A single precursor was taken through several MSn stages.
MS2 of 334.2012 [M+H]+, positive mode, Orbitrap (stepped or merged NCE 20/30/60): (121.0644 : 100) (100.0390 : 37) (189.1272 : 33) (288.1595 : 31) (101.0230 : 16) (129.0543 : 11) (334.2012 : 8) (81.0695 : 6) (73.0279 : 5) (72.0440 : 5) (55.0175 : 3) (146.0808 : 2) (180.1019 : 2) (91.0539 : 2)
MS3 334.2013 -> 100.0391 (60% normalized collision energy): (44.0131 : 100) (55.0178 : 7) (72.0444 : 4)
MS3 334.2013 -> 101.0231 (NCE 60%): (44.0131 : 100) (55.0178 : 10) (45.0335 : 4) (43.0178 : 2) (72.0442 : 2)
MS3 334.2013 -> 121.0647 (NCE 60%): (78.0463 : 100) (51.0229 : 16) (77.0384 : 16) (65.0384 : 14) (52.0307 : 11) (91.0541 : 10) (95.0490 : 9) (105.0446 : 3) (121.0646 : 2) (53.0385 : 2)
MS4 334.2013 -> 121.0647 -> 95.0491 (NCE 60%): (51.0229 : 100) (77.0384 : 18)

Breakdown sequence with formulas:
C19H28NO4+ -(C15H22O2)-> C4H6NO2+
C19H28NO4+ -(C15H23NO)-> C4H5O3+
C19H28NO4+ -(C11H19NO3)-> C8H9O+ -(C2H2)-> C6H7O+
- Which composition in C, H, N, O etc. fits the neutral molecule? C19H27NO4
- SMILES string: CCOC(=O)CCC(=O)NCC1(c2ccc(OC)cc2)CCCC1
